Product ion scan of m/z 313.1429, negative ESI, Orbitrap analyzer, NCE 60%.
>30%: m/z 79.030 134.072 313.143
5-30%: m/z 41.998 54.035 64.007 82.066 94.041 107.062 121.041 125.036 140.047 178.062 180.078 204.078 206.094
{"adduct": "[M-H]-", "formula": "C15H18N6O2", "precursor_ion": "C15H17N6O2-", "fragments": "134.072 C7H8N3-, 125.036 C5H5N2O2-, 107.062 C6H7N2-, 79.030 C4H3N2-, 64.007 C3N2-", "diagnostic_ions": "41.998 = cyanate", "smiles": "C1C2CN(c3ccncn3)CC2CN1c1cc(=O)n(C)c(=O)[nH]1"}
